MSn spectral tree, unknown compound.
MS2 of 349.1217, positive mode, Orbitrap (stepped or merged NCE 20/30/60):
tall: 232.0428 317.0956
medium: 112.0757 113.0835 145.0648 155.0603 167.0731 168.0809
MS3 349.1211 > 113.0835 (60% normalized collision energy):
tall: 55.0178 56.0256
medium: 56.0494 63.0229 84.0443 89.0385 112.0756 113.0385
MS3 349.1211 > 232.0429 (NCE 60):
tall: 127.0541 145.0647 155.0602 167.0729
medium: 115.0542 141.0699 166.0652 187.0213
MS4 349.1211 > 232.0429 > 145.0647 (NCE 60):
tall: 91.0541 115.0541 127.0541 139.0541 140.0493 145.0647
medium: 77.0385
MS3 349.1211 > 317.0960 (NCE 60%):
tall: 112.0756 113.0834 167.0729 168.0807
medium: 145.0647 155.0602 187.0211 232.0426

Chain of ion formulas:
C17H21N2O4S+ -(C11H10NO3S)-> C6H11NO+
C17H21N2O4S+ -(C5H11NO2)-> C12H10NO2S+
C17H21N2O4S+ -(CH4O)-> C16H17N2O3S+
What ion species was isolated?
[M+H]+
State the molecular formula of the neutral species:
C17H20N2O4S
Candidate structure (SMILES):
COCCCNC(=O)C(C)N1c2cccc3cccc(c23)S1(=O)=O
Identify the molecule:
2-(1,1-dioxido-2H-naphtho[1,8-cd]isothiazol-2-yl)-N-(3-methoxypropyl)propanamide
